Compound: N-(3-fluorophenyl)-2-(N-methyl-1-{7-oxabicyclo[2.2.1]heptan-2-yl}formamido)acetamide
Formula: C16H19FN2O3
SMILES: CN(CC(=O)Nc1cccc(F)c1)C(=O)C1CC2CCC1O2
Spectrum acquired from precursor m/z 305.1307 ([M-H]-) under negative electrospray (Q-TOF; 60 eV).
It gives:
90.0351;0.16 = C6H4N-
110.0413;1.00 = C6H5FN-
181.0785;0.06 = C9H10FN2O-
Collision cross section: 171.9
